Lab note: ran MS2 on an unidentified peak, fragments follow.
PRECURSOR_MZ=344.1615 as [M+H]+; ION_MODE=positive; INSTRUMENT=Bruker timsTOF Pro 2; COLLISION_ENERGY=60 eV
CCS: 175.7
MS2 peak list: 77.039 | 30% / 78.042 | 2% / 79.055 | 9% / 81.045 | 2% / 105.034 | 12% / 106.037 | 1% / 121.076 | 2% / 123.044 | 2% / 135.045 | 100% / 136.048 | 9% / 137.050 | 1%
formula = C18H21N3O4
groups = amide; benzene ring; pyrazole
smiles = CN(Cc1ccc2c(c1)OCO2)C(=O)C1CCCOC1c1cn[nH]c1
